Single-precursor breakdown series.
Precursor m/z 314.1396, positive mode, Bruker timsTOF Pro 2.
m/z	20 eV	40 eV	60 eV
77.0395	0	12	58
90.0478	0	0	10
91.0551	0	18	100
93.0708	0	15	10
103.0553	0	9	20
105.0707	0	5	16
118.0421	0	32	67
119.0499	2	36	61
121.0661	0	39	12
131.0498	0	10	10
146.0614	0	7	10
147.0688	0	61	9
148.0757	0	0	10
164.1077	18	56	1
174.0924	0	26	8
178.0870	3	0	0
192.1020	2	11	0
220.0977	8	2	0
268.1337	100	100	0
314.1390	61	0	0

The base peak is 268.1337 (C17H18NO2+) when the collision energy is low and 91.0551 (C7H7+) when it is high.
ADDUCT: [M+H]+
FRAGMENTS: 268.1337 C17H18NO2+, 192.1020 C11H14NO2+, 174.0924 C11H12NO+, 164.1077 C10H14NO+, 147.0688 C9H9NO+, 131.0498 C9H7O+, 121.0661 C8H9O+, 119.0499 C8H7O+
FORMULA: C18H19NO4
SMILES: O=C(O)C1c2ccccc2OCCN1CCOc1ccccc1
